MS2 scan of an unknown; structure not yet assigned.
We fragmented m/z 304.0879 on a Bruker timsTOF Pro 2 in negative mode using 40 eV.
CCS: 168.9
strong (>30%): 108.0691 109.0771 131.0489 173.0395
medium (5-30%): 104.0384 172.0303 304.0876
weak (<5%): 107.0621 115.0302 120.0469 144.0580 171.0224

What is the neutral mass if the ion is [M-H]-? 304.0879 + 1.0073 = 305.0952 Da.
Accurate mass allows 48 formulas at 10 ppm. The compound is C13H15N5O2S (+1.7 ppm, 9 rings plus double bonds).
What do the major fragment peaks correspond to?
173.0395 C6H9N2O2S-, loss of C7H5N3
109.0771 C6H9N2-, loss of C7H5N3O2S
108.0691 C6H8N2-, loss of C7H6N3O2S
107.0621 C6H7N2-, loss of C7H7N3O2S
Here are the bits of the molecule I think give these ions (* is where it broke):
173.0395 *S(=O)(=O)c1c(C)nn(C)c1C
109.0771 *c1c(C)nn(C)c1C
108.0691 *c1c(C)nn(C)c1C
107.0621 *c1c(C)nn(C)c1C
Name: N-(1H-indazol-4-yl)-1,3,5-trimethyl-1H-pyrazole-4-sulfonamide; Formula: C13H15N5O2S; SMILES: Cc1nn(C)c(C)c1S(=O)(=O)Nc1cccc2[nH]ncc12
